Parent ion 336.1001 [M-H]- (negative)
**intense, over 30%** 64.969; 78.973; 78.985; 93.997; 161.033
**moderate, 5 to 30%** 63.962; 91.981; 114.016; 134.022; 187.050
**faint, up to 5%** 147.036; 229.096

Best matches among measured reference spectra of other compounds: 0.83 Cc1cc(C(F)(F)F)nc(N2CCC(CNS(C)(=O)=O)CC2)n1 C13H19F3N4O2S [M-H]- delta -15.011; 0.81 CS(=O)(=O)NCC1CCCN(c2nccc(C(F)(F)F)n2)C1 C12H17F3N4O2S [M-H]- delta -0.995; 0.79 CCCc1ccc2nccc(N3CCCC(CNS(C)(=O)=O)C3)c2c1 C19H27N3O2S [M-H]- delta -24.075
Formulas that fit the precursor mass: C13H18F3N3O2S (+0.6 ppm), C10H19N5O6S (+5.3 ppm), C8H16ClF4N7O (+9.7 ppm); 68 CHNOPSFCl formulas within 10 ppm
Top-ranked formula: C13H18F3N3O2S
Annotate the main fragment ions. 161.033 C6H4F3N2-, 93.997 CH4NO2S-, 78.985 CH3O2S-, 78.973 HNO2S-, 64.969 HO2S-
Resolved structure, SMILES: CS(=O)(=O)NCC1CCCN(c2cc(C(F)(F)F)ccn2)C1
Instrument: Bruker timsTOF Pro 2
CE: 60 eV
Collision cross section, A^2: 176.4
